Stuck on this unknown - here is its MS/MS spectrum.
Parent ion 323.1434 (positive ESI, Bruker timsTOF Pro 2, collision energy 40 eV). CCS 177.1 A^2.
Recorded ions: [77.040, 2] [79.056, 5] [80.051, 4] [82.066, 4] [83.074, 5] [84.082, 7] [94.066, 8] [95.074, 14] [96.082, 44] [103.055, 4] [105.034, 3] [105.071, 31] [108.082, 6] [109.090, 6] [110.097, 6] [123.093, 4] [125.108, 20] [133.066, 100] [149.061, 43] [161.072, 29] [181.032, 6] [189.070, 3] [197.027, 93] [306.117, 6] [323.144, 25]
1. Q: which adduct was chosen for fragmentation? [M+H]+
2. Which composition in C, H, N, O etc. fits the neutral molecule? C16H22N2O3S
3. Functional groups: secondary amine, sulfonamide, benzene ring, piperidine, pyrrolidine
4. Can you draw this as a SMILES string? C1COc2ccc(S(=O)(=O)N3CCCC4CNCC43)cc2C1
